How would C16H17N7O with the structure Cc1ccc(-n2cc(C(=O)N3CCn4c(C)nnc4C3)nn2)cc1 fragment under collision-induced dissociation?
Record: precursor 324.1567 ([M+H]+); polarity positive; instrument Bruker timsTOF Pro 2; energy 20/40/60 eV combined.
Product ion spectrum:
324.157,100
158.061,42
160.077,28
130.066,23
137.083,20
91.055,15
144.082,15
296.152,14
